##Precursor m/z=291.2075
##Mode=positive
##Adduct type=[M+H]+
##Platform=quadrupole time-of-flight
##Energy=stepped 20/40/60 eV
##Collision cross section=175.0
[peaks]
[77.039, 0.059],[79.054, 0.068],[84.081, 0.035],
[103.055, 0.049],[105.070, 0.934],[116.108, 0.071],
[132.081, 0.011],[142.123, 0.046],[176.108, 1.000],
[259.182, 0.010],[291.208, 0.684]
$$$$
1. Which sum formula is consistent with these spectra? C17H26N2O2
2. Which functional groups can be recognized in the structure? amide; methoxy; tertiary amine; benzene ring; piperidine
3. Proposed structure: COC1CCN(CCNC(=O)Cc2ccc(C)cc2)CC1
